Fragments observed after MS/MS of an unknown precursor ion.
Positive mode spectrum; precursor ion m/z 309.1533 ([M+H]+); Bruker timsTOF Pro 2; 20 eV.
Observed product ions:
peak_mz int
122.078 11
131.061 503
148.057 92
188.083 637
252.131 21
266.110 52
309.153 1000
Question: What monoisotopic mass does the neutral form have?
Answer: 308.1449
Question: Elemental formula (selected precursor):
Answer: C15H19F2N4O+
Question: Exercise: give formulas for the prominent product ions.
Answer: 266.110 C13H14F2N3O+; 188.083 C10H10N3O+; 148.057 C6H8F2NO+; 131.061 C5H8FN2O+
Question: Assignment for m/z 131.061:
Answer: C5H8FN2O+
Question: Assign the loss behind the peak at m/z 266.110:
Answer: C2H5N
Question: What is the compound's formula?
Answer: C15H18F2N4O
Question: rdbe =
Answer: 8
Question: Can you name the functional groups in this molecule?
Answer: urea; benzene ring; piperidine; imidazole
Question: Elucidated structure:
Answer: CN(Cc1nc2ccccc2[nH]1)C(=O)N1CCC(F)(F)CC1
